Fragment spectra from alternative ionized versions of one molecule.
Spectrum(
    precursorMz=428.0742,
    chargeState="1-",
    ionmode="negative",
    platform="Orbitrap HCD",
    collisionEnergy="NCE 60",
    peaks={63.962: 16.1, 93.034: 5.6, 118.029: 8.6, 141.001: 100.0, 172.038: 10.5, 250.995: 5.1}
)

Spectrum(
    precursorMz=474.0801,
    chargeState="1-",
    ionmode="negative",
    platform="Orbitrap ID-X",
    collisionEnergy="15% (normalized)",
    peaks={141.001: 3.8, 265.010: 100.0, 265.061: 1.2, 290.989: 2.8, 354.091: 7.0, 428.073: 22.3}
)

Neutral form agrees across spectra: 429.0815 from 428.0742 as [M-H]-; 429.0819 from 474.0801 as [M+HCOO]-.
FORMULA: C20H19N3O4S2
FRAGMENTS: from the [M+HCOO]- precursor, 428.073 C20H18N3O4S2-, 265.010 C11H9N2O2S2-, 141.001 C6H5O2S-
NAME: 2-{[6-(BENZENESULFONYL)PYRIDAZIN-3-YL]SULFANYL}-N-(4-ETHOXYPHENYL)ACETAMIDE
SMILES: CCOc1ccc(NC(=O)CSc2ccc(S(=O)(=O)c3ccccc3)nn2)cc1
